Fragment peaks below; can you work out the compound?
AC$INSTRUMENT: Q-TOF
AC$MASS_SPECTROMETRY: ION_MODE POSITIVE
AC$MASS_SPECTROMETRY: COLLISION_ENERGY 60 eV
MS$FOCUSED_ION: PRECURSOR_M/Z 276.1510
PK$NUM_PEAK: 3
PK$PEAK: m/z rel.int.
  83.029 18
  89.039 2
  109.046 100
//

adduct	[M+H]+
neutral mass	275.1434
precursor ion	C15H19FN3O+
fragments	109.046 C7H6F+
diagnostic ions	109.046 = fluorobenzyl
formula	C15H18FN3O
rdbe	8
groups	tertiary amine; benzene ring; aryl fluoride
smiles	c1cc(CN(Cc2nnc(C)o2)CC2CC2)ccc1F
name	(cyclopropylmethyl)[(4-fluorophenyl)methyl][(5-methyl-1,3,4-oxadiazol-2-yl)methyl]amine
